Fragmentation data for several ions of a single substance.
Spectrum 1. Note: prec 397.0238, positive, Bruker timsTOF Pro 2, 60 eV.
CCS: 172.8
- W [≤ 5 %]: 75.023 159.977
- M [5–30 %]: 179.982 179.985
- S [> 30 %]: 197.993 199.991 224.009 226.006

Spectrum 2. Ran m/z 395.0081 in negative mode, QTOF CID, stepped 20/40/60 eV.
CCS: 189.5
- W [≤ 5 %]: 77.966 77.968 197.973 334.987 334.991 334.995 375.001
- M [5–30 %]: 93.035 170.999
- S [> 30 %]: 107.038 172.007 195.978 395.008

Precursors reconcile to 396.0165 from 397.0238 as [M+H]+, 396.0154 from 395.0081 as [M-H]-.
{"formula": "C14H12ClF3N2O4S", "fragments": "from the [M-H]- precursor, 195.978 C6H2ClF3NO-, 172.007 C6H6NO3S-, 93.035 C6H5O-", "smiles": "c1(Cl)cc(C(F)(F)F)cn(CCOc2ccc(S(N)(=O)=O)cc2)c1=O", "name": "4-{2-[3-chloro-2-oxo-5-(trifluoromethyl)-1,2-dihydropyridin-1-yl]ethoxy}benzene-1-sulfonamide"}
